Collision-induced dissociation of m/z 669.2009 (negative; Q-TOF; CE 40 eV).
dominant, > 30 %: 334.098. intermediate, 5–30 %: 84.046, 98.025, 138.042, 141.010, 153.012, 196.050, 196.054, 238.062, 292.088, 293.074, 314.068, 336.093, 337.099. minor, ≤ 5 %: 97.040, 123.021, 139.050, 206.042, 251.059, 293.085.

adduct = [2M-H]-
neutral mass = 335.1037
formula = C16H18ClN3O3
fragments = 238.062 C13H8N3O2-; 196.054 C10H11ClNO-; 153.012 C8H6ClO-; 123.021 C5H3N2O2-; 98.025 C4H4NO2-; 97.040 C4H5N2O-; 84.046 C4H6NO-
groups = urea, benzene ring, morpholine, aryl chloride
smiles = Cc1noc(C)c1NC(=O)N1CCOC(c2ccccc2Cl)C1
